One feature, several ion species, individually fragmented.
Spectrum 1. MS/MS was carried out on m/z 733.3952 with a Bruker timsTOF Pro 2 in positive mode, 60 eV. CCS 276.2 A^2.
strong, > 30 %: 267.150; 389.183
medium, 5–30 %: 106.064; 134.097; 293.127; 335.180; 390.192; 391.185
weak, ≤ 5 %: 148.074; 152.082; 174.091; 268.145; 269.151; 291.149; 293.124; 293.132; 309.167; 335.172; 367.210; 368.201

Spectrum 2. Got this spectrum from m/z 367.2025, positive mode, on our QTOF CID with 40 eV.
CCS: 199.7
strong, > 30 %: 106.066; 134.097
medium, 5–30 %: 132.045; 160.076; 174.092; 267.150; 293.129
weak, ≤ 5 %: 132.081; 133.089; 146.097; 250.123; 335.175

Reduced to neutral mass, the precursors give 366.1940 from 733.3952 as [2M+H]+; 366.1952 from 367.2025 as [M+H]+.
FORMULA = C22H26N2O3
FRAGMENTS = from the [M+H]+ precursor, 293.129 C18H17N2O2+, 267.150 C17H19N2O+, 174.092 C11H12NO+, 134.097 C9H12N+, 106.066 C7H8N+
SMILES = c1cccc2c1CCCN2C(=O)Cc1ccc(NC(=O)CC(C)OC)cc1
